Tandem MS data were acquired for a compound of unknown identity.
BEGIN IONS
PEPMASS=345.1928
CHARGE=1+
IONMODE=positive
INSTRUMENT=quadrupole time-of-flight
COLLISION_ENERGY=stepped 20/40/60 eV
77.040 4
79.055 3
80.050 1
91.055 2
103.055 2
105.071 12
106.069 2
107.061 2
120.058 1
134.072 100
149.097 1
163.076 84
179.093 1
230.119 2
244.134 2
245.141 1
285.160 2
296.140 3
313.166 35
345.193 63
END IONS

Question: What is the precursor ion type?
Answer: [M+H]+
Question: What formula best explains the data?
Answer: C18H24N4O3
Question: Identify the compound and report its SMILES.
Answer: n1c(COC)nc2n1CC(NC(=O)c1cc(C)c(OC)c(C)c1)CC2
Question: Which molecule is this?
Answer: 4-methoxy-N-[2-(methoxymethyl)-5H,6H,7H,8H-[1,2,4]triazolo[1,5-a]pyridin-6-yl]-3,5-dimethylbenzamide
